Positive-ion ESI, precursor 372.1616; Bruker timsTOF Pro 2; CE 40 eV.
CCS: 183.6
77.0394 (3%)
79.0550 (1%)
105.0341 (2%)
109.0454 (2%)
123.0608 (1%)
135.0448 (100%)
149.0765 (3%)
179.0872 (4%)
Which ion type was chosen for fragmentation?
[M+H]+
Assigned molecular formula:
C21H22FNO4
Proposed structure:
CN(Cc1ccc2c(c1)OCO2)C(=O)C1(c2ccc(F)cc2)CCOCC1
